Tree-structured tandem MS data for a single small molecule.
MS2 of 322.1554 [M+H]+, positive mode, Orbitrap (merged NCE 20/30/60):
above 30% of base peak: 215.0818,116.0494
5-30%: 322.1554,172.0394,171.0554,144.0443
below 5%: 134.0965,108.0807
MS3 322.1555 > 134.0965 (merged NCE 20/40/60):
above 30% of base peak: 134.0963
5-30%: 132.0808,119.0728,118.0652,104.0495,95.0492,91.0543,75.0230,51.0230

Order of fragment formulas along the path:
C19H20N3O2+ -(C10H8N2O2)-> C9H12N+
State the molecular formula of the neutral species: C19H19N3O2
Can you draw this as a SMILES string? CN(CCNC(=O)c1cc(=O)[nH]c2ccccc12)c1ccccc1
